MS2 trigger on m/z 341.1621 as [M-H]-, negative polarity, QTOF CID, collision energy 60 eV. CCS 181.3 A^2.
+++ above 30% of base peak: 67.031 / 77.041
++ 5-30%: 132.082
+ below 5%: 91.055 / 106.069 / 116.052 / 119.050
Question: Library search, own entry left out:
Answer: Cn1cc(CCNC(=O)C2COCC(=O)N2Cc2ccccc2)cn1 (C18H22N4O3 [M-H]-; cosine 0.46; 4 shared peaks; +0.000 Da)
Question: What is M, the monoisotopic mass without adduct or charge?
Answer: 342.1692
Question: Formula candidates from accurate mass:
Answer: C18H22N4O3 (+0.5 ppm), C14H27FO8 (+1.1 ppm), C16H29F3S2 (+9.1 ppm); 48 CHNOPSFCl formulas within 10 ppm
Question: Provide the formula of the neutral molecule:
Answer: C18H22N4O3
Question: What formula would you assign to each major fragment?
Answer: 132.082 C9H10N-; 77.041 C6H5-; 67.031 C3H3N2-
Question: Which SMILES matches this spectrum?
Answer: CC(Cn1cccn1)NC(=O)C1COCC(=O)N1Cc1ccccc1
